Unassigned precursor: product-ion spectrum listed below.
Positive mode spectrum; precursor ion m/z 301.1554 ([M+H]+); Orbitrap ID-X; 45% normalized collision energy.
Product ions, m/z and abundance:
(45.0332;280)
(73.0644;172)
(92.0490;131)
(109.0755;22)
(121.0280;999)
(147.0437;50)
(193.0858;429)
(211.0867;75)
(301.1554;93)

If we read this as [M+H]+, the neutral should be 301.1554 - 1.0073 = 300.1481 Da.
Exam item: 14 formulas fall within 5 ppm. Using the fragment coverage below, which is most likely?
C14H21FN2O4 -1.4 ppm, 94%
C17H20N2O3 +2.4 ppm, 100%
C15H25O4P -3.1 ppm, 87%
Record: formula C17H20N2O3; mass accuracy +2.4 ppm; RDBE 9; chosen by fragment support.
Breaking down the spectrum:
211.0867 C13H11N2O+, loss of C4H10O2
193.0858 C11H13O3+, loss of C6H8N2
147.0437 C9H7O2+, loss of C8H14N2O
121.0280 C7H5O2+, loss of C10H16N2O
92.0490 C6H6N+, loss of C11H15NO3
73.0644 C4H9O+, loss of C13H12N2O2
45.0332 C2H5O+, loss of C15H16N2O2
This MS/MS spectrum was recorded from CCOCCOc1ccc(C(=O)NCc2cccnc2)cc1, which has the formula C17H20N2O3.
